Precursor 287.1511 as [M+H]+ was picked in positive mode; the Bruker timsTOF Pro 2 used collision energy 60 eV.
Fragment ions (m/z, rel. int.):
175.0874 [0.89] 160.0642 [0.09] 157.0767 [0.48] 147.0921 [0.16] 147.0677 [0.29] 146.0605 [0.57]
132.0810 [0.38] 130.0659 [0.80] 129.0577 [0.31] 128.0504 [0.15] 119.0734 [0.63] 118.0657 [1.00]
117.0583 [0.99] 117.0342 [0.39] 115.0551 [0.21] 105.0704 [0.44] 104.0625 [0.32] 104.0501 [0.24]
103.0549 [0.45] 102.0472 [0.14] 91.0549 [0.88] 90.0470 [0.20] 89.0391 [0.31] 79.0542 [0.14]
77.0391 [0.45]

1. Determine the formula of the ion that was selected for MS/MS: C15H19N4O2+
2. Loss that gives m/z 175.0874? C5H8N2O
3. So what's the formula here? C15H18N4O2
4. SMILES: CC(C)c1noc(CNc2ccc3c(c2)CCNC3=O)n1
5. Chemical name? 6-({[3-(propan-2-yl)-1,2,4-oxadiazol-5-yl]methyl}amino)-1,2,3,4-tetrahydroisoquinolin-1-one
